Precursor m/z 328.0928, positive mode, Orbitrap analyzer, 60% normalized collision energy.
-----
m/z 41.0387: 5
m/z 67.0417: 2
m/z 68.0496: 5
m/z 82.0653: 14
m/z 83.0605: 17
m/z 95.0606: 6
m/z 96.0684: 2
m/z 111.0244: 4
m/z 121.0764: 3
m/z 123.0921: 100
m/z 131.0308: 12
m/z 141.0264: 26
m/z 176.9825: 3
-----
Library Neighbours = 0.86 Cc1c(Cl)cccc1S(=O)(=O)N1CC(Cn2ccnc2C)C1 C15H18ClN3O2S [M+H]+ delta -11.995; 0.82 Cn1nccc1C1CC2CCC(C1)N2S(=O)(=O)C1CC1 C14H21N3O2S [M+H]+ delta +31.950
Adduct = [M+H]+
Formula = C14H15F2N3O2S
Precursor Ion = C14H16F2N3O2S+
Groups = sulfonamide, benzene ring, imidazole, aryl fluoride
Smiles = Cc1nccn1CC1CN(S(=O)(=O)c2cc(F)cc(F)c2)C1
